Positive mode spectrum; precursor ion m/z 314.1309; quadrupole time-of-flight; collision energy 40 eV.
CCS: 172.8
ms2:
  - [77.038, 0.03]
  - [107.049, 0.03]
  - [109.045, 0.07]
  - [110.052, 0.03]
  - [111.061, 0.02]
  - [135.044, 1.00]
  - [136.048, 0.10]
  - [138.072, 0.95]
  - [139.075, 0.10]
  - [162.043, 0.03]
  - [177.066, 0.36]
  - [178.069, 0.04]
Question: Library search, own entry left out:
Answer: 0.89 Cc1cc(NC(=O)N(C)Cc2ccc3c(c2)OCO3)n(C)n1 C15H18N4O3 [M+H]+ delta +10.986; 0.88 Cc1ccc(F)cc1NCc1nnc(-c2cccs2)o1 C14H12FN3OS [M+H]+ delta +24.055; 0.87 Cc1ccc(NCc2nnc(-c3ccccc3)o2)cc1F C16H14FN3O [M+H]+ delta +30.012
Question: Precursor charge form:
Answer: [M+H]+
Question: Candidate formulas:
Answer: C17H16FN3O2 (+3.1 ppm), C12H25ClNO4P (+8.5 ppm), C15H24NO2PS (-9.3 ppm), C22H16FN (-9.8 ppm); 37 CHNOPSFCl formulas within 10 ppm
Question: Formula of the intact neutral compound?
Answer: C17H16FN3O2
Question: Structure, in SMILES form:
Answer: c1cccc(-c2nnc(CNc3cccc(F)c3C)o2)c1OC
